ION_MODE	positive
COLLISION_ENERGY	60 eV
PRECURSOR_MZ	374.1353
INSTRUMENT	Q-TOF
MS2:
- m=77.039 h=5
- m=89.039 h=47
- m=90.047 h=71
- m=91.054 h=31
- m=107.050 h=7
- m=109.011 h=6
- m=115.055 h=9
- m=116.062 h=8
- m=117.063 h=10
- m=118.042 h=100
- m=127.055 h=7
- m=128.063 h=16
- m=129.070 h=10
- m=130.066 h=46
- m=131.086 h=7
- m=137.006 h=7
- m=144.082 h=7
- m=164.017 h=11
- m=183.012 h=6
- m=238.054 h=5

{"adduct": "[M+H]+", "formula": "C16H21F2N3O3S", "smiles": "Cc1ccc(S(=O)(=O)NC2CC2)cc1C(=O)N1CCNCC1C(F)F"}
